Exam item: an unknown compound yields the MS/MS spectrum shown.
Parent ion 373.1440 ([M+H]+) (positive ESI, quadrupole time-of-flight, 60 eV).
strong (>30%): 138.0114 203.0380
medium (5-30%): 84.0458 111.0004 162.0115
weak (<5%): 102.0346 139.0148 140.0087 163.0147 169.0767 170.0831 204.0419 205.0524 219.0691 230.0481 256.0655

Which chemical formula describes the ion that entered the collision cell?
C19H22ClN4O2+
Formula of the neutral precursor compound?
C19H21ClN4O2
What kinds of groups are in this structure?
amide, lactam, benzene ring, pyrimidine, aryl chloride
Structure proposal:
Cc1cc(C(=O)NC2CCN(C(C)C)C2=O)nc(-c2ccc(Cl)cc2)n1
